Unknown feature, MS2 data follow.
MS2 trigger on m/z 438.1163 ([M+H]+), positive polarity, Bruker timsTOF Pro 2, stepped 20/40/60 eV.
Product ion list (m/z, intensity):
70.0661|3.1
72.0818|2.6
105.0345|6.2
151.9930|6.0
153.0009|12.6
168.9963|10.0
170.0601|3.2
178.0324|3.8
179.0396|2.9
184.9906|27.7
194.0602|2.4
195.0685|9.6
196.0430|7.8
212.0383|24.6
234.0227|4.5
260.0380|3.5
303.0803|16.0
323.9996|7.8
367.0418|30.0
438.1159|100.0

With [M+H]+ as the ion type, we get M = 438.1163 - 1.0073 = 437.1090.
Only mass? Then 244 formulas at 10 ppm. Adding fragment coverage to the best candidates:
C17H15ClF3N9 -0.2 ppm, 100%
C20H19N7OS2 -0.5 ppm, 100%
C19H23N3O5S2 +2.5 ppm, 100%
Coverage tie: C19H23N3O5S2 and C17H15ClF3N9. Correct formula C19H23N3O5S2, mass error +2.5 ppm, RDBE 10.
Main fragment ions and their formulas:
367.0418 C15H15N2O5S2+, loss of pyrrolidine (C4H9N)
323.9996 C13H10NO5S2+, loss of C6H14N2
303.0803 C15H15N2O3S+, loss of C4H9NO2S
234.0227 C11H8NO3S+, loss of C8H16N2O2S
212.0383 C9H10NO3S+, loss of C10H14N2O2S
196.0430 C9H10NO2S+, loss of C10H14N2O3S
168.9963 C7H5O3S+, loss of C12H19N3O2S
153.0009 C7H5O2S+, loss of C12H19N3O3S
105.0345 C7H5O+, loss of C12H19N3O4S2; benzoyl
Record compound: 3-(dimethylsulfamoyl)-N-[4-(pyrrolidine-1-sulfonyl)phenyl]benzamide [C19H23N3O5S2] CN(C)S(=O)(=O)c1cccc(C(=O)Nc2ccc(S(=O)(=O)N3CCCC3)cc2)c1
